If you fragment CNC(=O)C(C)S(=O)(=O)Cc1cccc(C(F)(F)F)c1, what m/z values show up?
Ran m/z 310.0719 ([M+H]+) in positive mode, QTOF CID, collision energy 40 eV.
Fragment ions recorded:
ABUNDANT, above 30% of base peak: m/z 159.0421 [C8H6F3+]
LESS ABUNDANT, 5-30%: m/z 87.0681 [C4H9NO+], 109.0451 [C7H6F+]
LOW ABUNDANCE, below 5%: m/z 77.0057 [C2H5OS+], 86.0599 [C4H8NO+], 141.0514 [C8H7F2+]
Collision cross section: 156.9
